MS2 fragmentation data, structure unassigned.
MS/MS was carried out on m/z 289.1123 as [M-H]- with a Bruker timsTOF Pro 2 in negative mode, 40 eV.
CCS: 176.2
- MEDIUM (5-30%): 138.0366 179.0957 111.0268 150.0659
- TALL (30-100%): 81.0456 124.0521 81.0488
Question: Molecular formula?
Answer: C14H18N4OS
Question: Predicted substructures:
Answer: amide; tertiary amine; thiophene; pyrazole
Question: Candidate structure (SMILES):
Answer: Cc1cc(C(=O)NCCN2CCc3sccc3C2)[nH]n1
Question: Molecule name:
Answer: 3-methyl-N-(2-{4H,5H,6H,7H-thieno[3,2-c]pyridin-5-yl}ethyl)-1H-pyrazole-5-carboxamide
